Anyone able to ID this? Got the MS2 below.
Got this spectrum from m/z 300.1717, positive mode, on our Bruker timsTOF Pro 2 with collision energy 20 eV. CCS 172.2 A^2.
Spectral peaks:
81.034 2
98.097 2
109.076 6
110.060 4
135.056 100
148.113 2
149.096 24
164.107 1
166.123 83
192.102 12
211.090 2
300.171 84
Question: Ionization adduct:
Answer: [M+H]+
Question: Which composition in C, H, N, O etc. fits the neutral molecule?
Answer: C17H21N3O2
Question: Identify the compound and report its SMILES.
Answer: Cc1cnccc1NC(=O)N1CCC(C)CC1c1ccco1
